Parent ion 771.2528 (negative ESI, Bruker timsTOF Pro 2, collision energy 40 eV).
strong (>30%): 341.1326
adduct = [2M-H]-
neutral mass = 386.1300
formula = C20H22N2O4S
precursor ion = C40H43N4O8S2-
smiles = O=C(O)c1ccc(C(=O)NC2CCN(C(=O)CCc3ccccc3)CC2)s1
